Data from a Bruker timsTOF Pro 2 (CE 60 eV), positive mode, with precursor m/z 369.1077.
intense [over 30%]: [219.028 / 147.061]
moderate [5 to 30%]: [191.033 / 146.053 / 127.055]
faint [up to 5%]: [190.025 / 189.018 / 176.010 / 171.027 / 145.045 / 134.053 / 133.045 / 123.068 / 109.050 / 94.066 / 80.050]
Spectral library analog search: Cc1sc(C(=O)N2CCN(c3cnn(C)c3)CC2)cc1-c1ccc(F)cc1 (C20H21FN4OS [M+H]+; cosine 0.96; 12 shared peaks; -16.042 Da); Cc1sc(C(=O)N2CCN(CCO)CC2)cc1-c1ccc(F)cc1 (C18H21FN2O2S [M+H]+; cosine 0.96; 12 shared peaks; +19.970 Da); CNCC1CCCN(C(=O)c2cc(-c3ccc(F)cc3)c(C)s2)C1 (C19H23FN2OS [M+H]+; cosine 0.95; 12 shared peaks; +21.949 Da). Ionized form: [M+H]+. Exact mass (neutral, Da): 368.0995. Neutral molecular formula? C20H17FN2O2S. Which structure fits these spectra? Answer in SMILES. Fc1ccc(-c2cc(C(=O)N3CCOc4ncc(C)cc43)sc2C)cc1.
